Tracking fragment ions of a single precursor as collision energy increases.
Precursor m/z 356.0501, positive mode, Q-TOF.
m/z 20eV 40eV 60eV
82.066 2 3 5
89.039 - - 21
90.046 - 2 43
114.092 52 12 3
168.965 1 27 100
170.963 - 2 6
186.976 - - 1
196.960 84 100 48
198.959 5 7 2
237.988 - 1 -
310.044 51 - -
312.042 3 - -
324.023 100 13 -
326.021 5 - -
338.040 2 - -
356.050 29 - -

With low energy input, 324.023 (C14H15BrNO3+) is the prominent product ion; with high energy input, 168.965 (C7H6Br+) is.
ADDUCT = [M+H]+
FRAGMENTS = 324.023 C14H15BrNO3+, 310.044 C14H17BrNO2+, 196.960 C8H6BrO+, 168.965 C7H6Br+, 114.092 C6H12NO+, 90.046 C7H6+, 89.039 C7H5+
FORMULA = C15H18BrNO4
SMILES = COCC1(C(=O)O)CCCN1C(=O)c1ccc(C)c(Br)c1
